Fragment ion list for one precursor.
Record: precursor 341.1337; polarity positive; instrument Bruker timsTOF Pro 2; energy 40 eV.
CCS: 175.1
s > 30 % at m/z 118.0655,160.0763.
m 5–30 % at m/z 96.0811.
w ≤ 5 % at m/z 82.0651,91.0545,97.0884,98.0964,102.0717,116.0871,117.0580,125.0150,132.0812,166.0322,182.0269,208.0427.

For [M+H]+ the neutral molecule weighs 341.1337 - 1.0073 = 340.1264.
Taking C16H21FN2O3S from the 70 candidates at 10 ppm (+2.2 ppm error, RDBE 7).
Fragment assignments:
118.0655 C8H8N+, loss of C8H14FNO3S
116.0871 C6H11FN+, loss of C10H11NO3S
97.0884 C6H11N+, loss of C10H11FNO3S
96.0811 C6H10N+, loss of C10H12FNO3S
91.0545 C7H7+, loss of C9H15FN2O3S; benzyl/tropylium
For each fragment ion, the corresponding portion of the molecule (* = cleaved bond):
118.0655 *c1ccc2c(c1)N(*)CC2
116.0871 *N1CCCC(C)(F)C1
97.0884 *N1CCCC(*)(C)C1
96.0811 *N1CCCC(*)(C)C1
The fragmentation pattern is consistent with CC(=O)N1CCc2ccc(S(=O)(=O)N3CCCC(C)(F)C3)cc21, formula C16H21FN2O3S.
